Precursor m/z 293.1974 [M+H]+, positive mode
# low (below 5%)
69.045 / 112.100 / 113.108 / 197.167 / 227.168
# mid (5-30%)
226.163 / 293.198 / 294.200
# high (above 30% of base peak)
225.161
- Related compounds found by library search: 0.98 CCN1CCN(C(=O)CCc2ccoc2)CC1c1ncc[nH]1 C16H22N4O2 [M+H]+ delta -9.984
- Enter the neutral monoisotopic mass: 292.1899
- Formula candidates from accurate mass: C15H24N4O2 (+0.7 ppm), C8H24N10S (-1.7 ppm), C10H25ClN8 (+3.6 ppm), C13H29N2O3P (-5.0 ppm), C13H23F3N4 (+9.0 ppm); 12 CHNOPSFCl formulas within 10 ppm
- Which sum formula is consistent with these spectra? C15H24N4O2
- Can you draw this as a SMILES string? CCN1CCN(C(=O)C2CCCCO2)CC1c1ncc[nH]1
- Which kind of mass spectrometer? Bruker timsTOF Pro 2
- Energy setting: 20 eV
- Collision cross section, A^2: 165.8
